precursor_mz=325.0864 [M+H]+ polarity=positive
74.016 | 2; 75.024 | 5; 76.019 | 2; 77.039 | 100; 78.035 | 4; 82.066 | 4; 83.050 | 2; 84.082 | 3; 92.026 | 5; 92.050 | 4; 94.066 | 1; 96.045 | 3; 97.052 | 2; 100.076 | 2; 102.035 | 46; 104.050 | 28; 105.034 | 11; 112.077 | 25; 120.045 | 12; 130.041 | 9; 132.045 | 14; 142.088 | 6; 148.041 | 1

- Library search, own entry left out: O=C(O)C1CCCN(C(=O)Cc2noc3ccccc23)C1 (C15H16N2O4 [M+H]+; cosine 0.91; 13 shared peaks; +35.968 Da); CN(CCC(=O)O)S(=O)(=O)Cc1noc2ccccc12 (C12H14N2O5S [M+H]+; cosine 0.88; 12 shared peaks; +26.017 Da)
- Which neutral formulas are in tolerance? C11H14F6O4 (-1.6 ppm), C14H16N2O5S (+3.5 ppm), C16H14F2O5 (-5.6 ppm), C11H20N2O5S2 (-6.9 ppm), C9H16F4N2O4S (+7.5 ppm); 87 CHNOPSFCl formulas within 10 ppm
- From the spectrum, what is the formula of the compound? C14H16N2O5S
- What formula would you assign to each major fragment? 132.045 C8H6NO+, 120.045 C7H6NO+, 112.077 C6H10NO+, 104.050 C7H6N+, 102.035 C7H4N+, 92.026 C6H4O+, 82.066 C5H8N+, 77.039 C6H5+
- Precursor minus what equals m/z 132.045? C6H11NO4S
- Report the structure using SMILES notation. CC1CN(S(=O)(=O)Cc2noc3ccccc23)CC1C(=O)O
- Which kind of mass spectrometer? Bruker timsTOF Pro 2
- Collision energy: 60 eV
